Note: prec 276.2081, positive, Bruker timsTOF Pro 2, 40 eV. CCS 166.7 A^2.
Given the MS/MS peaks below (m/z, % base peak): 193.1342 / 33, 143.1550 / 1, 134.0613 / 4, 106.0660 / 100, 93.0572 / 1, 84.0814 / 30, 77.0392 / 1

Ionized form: [M+H]+
Formula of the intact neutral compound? C16H25N3O
Moieties: amide; secondary amine; pyridine; piperidine
Which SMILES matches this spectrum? CCCN(C(=O)CCc1ccncc1)C1CCNCC1
What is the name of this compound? N-(piperidin-4-yl)-N-propyl-3-(pyridin-4-yl)propanamide
